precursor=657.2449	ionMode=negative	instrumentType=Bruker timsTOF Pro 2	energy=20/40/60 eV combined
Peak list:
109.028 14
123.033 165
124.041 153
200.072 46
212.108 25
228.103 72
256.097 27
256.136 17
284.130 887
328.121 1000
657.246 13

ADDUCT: [2M-H]-
FORMULA: C18H19NO5
FRAGMENTS: 328.121 C18H18NO5-, 284.130 C17H18NO3-, 228.103 C14H14NO2-, 124.041 C6H6NO2-, 123.033 C6H5NO2-
SMILES: C1(NC(=O)c2cc(C)c(C(=O)O)o2)CCOc2c1ccc(C)c2C
NAME: 5-{[(4S)-7,8-dimethyl-3,4-dihydro-2H-1-benzopyran-4-yl]carbamoyl}-3-methylfuran-2-carboxylic acid
